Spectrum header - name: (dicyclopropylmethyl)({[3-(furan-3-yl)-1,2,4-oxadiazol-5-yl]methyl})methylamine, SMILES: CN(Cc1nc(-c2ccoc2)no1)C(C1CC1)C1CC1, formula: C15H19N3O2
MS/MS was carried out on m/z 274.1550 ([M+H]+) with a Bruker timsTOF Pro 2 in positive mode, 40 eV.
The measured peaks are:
medium (5-30%): 96.0816	93.0706	91.0553	82.0657	79.0553	67.0552
strong (30-100%): 138.1274	95.0854
CCS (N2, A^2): 166.2
